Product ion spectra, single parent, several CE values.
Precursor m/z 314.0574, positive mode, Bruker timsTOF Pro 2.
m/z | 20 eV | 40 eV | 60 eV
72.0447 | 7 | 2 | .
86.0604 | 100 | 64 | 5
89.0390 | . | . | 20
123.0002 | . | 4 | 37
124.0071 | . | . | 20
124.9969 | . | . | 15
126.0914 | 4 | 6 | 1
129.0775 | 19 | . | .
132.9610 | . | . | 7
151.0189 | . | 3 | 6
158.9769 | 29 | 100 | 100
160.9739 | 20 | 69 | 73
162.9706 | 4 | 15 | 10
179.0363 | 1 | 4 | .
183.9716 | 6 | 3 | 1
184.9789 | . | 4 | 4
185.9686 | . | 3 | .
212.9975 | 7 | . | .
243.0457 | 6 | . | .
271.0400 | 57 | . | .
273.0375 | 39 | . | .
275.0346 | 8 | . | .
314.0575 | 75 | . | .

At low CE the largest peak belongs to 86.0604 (C4H8NO+); by high CE, 158.9769 (C7H5Cl2+) is largest.
ADDUCT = [M+H]+
FRAGMENTS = 158.9769 C7H5Cl2+; 124.0071 C7H5Cl+; 123.0002 C7H4Cl+; 89.0390 C7H5+; 86.0604 C4H8NO+
FORMULA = C12H13Cl2N5O
SMILES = C(c1ccc(Cl)c(Cl)c1)c1nnn(CC(=O)NCC)n1
